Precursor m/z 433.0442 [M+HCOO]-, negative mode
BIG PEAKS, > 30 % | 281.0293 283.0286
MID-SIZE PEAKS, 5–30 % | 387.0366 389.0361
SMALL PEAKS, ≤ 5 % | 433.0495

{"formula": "C15H21BrN2O3S", "fragments": "387.0366 C15H20BrN2O3S-, 281.0293 C12H14BrN2O-", "smiles": "Brc1ccc(C(NC(=O)NCCS(C)(=O)=O)C2CCC2)cc1", "instrument": "Bruker timsTOF Pro 2", "collision_energy": "20 eV", "ccs": "194.6"}
